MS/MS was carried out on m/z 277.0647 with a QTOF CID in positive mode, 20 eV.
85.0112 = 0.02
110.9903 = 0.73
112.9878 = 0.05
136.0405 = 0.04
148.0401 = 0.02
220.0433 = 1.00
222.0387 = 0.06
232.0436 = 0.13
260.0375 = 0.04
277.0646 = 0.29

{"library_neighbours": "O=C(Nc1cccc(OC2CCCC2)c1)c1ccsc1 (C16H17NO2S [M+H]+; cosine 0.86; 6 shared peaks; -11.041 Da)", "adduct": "[M+H]+", "neutral_mass": "276.0569", "candidate_formulas": "C13H12N2O3S (+2.0 ppm), C8H12F4N2O2S (+6.7 ppm), C7H17ClN2O5S (+10.0 ppm); 48 CHNOPSFCl formulas within 10 ppm", "formula": "C13H12N2O3S", "smiles": "NC(=O)COc1cccc(NC(=O)c2ccsc2)c1"}
